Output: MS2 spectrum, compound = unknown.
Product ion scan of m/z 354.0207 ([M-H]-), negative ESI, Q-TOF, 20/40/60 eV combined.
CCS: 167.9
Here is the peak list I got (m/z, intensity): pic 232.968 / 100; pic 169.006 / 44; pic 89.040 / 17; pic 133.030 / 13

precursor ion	C15H13ClNO5S-
fragments	232.968 C8H6ClO4S-, 169.006 C8H6ClO2-, 133.030 C8H5O2-, 89.040 C7H5-
formula	C15H14ClNO5S
rdbe	9
smiles	Cc1cc(C(=O)O)cc(S(=O)(=O)N(C)c2ccc(O)cc2)c1Cl
